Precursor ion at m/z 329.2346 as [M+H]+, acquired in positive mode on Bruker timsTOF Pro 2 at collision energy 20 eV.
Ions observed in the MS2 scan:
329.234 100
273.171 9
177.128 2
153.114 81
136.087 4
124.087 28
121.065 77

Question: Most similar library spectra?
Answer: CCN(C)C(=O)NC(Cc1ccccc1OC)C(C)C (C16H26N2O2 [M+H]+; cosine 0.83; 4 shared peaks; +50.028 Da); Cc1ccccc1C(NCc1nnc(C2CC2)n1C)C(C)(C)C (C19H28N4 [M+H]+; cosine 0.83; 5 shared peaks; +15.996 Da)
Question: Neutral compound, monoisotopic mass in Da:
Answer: 328.2263
Question: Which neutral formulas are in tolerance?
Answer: C11H30ClFN8 (+2.2 ppm), C19H28N4O (+3.1 ppm), C18H32O5 (+7.2 ppm); 13 CHNOPSFCl formulas within 10 ppm
Question: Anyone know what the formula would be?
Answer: C19H28N4O
Question: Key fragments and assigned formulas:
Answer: 273.171 C15H21N4O+; 153.114 C7H13N4+; 136.087 C7H10N3+; 124.087 C6H10N3+; 121.065 C8H9O+
Question: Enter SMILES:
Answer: CC(NCc1nnc2n1CCCC2)c1ccc(OC(C)(C)C)cc1
Question: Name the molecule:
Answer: {1-[4-(tert-butoxy)phenyl]ethyl}({5H,6H,7H,8H-[1,2,4]triazolo[4,3-a]pyridin-3-yl}methyl)amine
